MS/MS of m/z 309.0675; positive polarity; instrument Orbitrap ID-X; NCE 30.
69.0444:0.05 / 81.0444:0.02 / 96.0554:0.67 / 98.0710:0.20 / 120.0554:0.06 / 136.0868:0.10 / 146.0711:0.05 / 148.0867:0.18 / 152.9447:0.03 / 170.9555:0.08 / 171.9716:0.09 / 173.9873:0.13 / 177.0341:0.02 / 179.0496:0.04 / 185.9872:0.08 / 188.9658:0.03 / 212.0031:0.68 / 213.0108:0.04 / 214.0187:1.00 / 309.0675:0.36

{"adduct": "[M+H]+", "neutral_mass": "308.0596", "candidate_formulas": "C18H13O3P (0.0 ppm), C9H11ClF2N6O2 (+0.7 ppm), C14H14Cl2N4 (+2.2 ppm), C7H16ClF2N4O3P (-4.7 ppm); 38 CHNOPSFCl formulas within 5 ppm", "formula": "C14H14Cl2N4", "fragments": "214.0187 C10H10Cl2N+, 212.0031 C10H8Cl2N+, 96.0554 C4H6N3+", "rdbe": "9", "smiles": "Clc1ccc(N2CCC(Nc3cnccn3)C2)cc1Cl"}
